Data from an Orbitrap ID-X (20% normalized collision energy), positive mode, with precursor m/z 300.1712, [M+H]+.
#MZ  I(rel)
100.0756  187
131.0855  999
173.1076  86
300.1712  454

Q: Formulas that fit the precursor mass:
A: C12H24F3N3S (-1.3 ppm), C17H21N3O2 (+1.8 ppm), C16H26ClNO2 (-4.3 ppm), C12H22ClN7 (+4.7 ppm); 12 CHNOPSFCl formulas within 5 ppm
Q: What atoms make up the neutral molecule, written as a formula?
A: C17H21N3O2
Q: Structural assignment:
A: CN1CCOC(c2nc(Cc3ccc4c(c3)CCC4)no2)C1
